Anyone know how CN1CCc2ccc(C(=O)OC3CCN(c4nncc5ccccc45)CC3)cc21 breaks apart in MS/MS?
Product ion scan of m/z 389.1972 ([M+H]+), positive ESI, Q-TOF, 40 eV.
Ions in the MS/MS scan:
131.0686:26 132.0815:401 158.0720:999 160.0765:533 184.0877:375 212.1191:587
